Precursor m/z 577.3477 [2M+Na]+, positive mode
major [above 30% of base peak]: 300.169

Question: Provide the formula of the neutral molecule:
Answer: C15H23N3O2
Question: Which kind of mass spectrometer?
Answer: Bruker timsTOF Pro 2
Question: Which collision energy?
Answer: stepped 20/40/60 eV
Question: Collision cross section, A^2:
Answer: 234.0
